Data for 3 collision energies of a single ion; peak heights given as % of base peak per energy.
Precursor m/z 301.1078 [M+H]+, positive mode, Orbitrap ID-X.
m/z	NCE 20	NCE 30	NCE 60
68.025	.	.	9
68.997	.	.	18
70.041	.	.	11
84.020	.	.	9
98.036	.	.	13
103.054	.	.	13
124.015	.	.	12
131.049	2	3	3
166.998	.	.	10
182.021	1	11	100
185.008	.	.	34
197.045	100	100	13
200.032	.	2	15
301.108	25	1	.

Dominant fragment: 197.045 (C9H9O5+) at low energy, 182.021 (C8H6O5+) at high energy.
Q: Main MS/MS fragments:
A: 197.045 C9H9O5+, 182.021 C8H6O5+, 124.015 C6H4O3+, 103.054 C8H7+
Q: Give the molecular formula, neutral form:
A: C17H16O5
Q: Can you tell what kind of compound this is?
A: Phenylpropanoids and polyketides > Linear 1,3-diarylpropanoids > Cinnamylphenols
Q: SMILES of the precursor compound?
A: COc1cc(O)c(O)c(OC)c1C(=O)C=Cc1ccccc1
